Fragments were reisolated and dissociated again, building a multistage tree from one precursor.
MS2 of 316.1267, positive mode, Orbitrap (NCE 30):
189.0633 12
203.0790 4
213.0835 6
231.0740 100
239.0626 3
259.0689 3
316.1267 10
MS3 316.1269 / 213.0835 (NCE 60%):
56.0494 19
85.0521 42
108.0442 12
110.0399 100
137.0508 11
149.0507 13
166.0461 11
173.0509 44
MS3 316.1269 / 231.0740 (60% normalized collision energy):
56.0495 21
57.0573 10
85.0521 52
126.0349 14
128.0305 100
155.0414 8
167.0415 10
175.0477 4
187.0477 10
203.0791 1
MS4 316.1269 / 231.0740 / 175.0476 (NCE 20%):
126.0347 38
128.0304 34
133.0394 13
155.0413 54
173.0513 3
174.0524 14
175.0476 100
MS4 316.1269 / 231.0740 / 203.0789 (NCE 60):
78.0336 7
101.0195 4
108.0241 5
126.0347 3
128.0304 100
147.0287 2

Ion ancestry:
C14H17F3N3O2+, minus C4H6FNO gives C10H11F2N2O+
C14H17F3N3O2+, minus C4H7NO gives C10H10F3N2O+, minus C3H4O gives C7H6F3N2+
C14H17F3N3O2+, minus C4H7NO gives C10H10F3N2O+, minus CO gives C9H10F3N2+
Question: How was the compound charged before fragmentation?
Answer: [M+H]+
Question: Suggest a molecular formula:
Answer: C14H16F3N3O2
Question: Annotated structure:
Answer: O=C(NC1CC1)C1CN(c2ncccc2C(F)(F)F)CCO1
